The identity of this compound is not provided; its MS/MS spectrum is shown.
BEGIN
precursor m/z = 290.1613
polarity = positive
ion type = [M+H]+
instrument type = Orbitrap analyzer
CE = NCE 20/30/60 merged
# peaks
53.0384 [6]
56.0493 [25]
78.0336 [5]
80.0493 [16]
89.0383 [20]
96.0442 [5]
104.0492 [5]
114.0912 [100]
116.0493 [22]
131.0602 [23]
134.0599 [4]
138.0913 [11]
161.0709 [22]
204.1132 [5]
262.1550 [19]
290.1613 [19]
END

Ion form [M+H]+; neutral M computed as 290.1613 - 1.0073 = 289.1540.
How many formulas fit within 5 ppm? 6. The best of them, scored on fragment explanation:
C14H19N5O2 +0.5 ppm, 100%
C14H27NOS2 +2.1 ppm, 56%
C9H22F3N5S -2.7 ppm, 15%
C11H20FN5O3 -3.4 ppm, 58%
C9H20ClN9 +3.5 ppm, 27%
Highest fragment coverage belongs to C14H19N5O2, which deviates by +0.5 ppm and has RDBE 8.
Product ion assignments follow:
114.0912 C6H12NO+, loss of C8H8N4O
80.0493 C5H6N+, loss of C9H14N4O2
78.0336 C5H4N+, loss of C9H16N4O2
56.0493 C3H6N+, loss of C11H14N4O2
53.0384 C4H5+, loss of C10H15N5O2
So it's CC1COCCN1Cc1cn(-c2ccnc(CO)c2)nn1, which fits C14H19N5O2.
